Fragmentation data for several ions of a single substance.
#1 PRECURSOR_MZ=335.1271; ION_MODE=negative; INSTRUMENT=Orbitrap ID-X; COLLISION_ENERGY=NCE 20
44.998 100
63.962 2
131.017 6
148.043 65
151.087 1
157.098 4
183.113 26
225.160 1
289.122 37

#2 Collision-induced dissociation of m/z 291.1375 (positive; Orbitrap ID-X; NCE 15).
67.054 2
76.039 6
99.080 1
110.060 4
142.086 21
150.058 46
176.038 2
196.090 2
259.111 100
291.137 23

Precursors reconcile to 290.1289 from 335.1271 as [M+HCOO]-, 290.1302 from 291.1375 as [M+H]+.
1. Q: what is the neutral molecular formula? C12H22N2O4S
2. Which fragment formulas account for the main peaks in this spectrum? from the [M+H]+ precursor, 259.111 C11H19N2O3S+, 150.058 C5H12NO2S+, 142.086 C7H12NO2+, 110.060 C6H8NO+
3. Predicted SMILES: COC1(CNC(=O)N2CCS(=O)(=O)CC2C)CCC1
